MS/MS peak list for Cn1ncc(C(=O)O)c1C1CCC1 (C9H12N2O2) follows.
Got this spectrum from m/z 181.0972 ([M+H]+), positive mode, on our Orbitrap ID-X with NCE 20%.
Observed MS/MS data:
55.0543 3.0% "C4H7+"
109.0761 5.9% "C6H9N2+"
153.0658 55.1% "C7H9N2O2+"
181.0972 100.0% "C9H13N2O2+"
